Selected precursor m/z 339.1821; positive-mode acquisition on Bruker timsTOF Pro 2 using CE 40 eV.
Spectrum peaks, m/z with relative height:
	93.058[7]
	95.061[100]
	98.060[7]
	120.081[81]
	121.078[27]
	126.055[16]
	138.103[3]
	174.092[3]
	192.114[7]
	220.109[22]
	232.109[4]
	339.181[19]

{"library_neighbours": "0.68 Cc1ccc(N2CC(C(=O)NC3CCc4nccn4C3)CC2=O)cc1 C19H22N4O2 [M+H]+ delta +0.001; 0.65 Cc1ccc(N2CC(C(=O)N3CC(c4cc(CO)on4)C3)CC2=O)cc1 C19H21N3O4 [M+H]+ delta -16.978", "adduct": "[M+H]+", "candidate_formulas": "C19H22N4O2 (+1.6 ppm), C18H27ClN2O2 (-3.8 ppm), C14H22F4N4O (+5.5 ppm), C17H21F3N4 (+8.8 ppm); 38 CHNOPSFCl formulas within 10 ppm", "formula": "C19H22N4O2", "precursor_ion": "C19H23N4O2+", "fragments": "121.078 C7H9N2+; 120.081 C8H10N+; 95.061 C5H7N2+", "smiles": "Cc1ccc(N2CC(C(=O)NCCNc3ccncc3)CC2=O)cc1", "name": "1-(4-methylphenyl)-5-oxo-N-{2-[(pyridin-4-yl)amino]ethyl}pyrrolidine-3-carboxamide"}
